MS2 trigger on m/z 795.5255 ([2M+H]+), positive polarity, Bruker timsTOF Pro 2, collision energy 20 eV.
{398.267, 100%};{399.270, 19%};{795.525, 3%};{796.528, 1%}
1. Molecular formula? C21H31N7O
2. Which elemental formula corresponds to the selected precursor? C42H63N14O2+
3. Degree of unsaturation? 10
